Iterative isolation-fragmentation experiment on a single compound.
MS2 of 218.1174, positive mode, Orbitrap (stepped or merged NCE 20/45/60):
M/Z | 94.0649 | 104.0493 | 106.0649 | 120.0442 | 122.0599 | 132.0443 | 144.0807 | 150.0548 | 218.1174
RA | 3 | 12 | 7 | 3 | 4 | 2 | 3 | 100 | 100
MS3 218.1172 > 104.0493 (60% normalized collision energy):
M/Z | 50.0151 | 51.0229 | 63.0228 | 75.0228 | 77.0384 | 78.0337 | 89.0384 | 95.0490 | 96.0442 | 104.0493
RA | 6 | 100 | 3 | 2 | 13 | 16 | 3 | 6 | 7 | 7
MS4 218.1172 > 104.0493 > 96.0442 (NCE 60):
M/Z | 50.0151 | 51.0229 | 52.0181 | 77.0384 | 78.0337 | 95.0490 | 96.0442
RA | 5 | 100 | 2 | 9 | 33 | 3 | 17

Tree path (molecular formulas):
C13H16NO2+ -(C6H10O2)-> C7H6N+
adduct: [M+H]+
formula: C13H15NO2
smiles: O=C(O)C1(c2cccnc2)CC2(CCC2)C1
